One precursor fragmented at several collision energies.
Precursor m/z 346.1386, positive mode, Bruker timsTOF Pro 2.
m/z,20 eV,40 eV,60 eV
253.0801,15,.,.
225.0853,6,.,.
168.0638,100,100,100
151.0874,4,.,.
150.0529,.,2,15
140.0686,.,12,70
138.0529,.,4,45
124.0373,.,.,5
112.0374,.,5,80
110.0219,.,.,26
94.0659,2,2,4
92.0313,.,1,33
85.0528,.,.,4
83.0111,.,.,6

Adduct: [M+H]+
Fragments: 253.0801 C9H12F3N2O3+, 168.0638 C6H9F3NO+, 150.0529 C6H7F3N+, 140.0686 C5H9F3N+, 138.0529 C5H7F3N+, 112.0374 C3H5F3N+, 110.0219 C3H3F3N+, 92.0313 C3H4F2N+
Formula: C15H18F3N3O3
Smiles: O=C(CNC(=O)C1COCCN1CC(F)(F)F)Nc1ccccc1
